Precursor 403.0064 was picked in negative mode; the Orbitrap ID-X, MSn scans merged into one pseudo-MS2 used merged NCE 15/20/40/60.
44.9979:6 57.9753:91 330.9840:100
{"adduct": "[M-H]-", "neutral_mass": "404.0137", "candidate_formulas": "C17H12N2O6S2 (0.0 ppm), C15H12ClF2N2O5P (-0.9 ppm), C12H12F4N2O5S2 (+3.2 ppm); 139 CHNOPSFCl formulas within 5 ppm", "formula": "C17H12N2O6S2", "smiles": "O=C(O)CCN1C(=O)C(=Cc2ccc(-c3ccc([N+](=O)[O-])cc3)o2)SC1=S"}
